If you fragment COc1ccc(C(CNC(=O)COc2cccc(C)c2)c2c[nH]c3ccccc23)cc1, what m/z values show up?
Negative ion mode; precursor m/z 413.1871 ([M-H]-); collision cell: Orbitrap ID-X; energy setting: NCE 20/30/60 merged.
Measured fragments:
- intense [>30%]: 164.0704, 106.0653, 220.0749, 413.1848
- moderate [5-30%]: 107.0493
